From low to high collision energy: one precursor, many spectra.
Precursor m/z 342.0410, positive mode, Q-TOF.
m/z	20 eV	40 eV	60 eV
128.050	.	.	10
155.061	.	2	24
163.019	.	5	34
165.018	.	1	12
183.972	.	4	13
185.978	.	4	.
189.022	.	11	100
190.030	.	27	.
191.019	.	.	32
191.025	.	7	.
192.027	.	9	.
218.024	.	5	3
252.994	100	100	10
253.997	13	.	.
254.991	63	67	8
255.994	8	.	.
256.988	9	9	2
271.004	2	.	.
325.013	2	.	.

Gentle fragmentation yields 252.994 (C11H7Cl2N2O+) as the main ion, while stronger fragmentation makes 189.022 (C10H6ClN2+) the main ion.
Adduct	[M+H]+
Formula	C14H13Cl2N3O3
Smiles	c1(-n2nc(C(=O)OC(C)C(N)=O)cc2C)ccc(Cl)cc1Cl
Name	1-carbamoylethyl 1-(2,4-dichlorophenyl)-5-methyl-1H-pyrazole-3-carboxylate
